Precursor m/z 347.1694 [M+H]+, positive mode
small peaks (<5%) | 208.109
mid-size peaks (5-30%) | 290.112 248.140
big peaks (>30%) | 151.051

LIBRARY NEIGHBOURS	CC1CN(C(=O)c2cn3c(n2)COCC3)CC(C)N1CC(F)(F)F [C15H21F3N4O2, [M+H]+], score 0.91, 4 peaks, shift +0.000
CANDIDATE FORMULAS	C14H28F2O5S (-1.2 ppm), C15H21F3N4O2 (+1.3 ppm), C13H26F3N2O3P (-3.4 ppm), C11H28FN4O3PS (+5.0 ppm); 59 CHNOPSFCl formulas within 10 ppm
FORMULA	C15H21F3N4O2
FRAGMENTS	290.112 C12H15F3N3O2+; 248.140 C13H18N3O2+; 151.051 C7H7N2O2+
SMILES	CC1CN(C(=O)c2cc3n(n2)CCCO3)CC(C)N1CC(F)(F)F
INSTRUMENT	Bruker timsTOF Pro 2
COLLISION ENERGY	40 eV
CCS	175.9
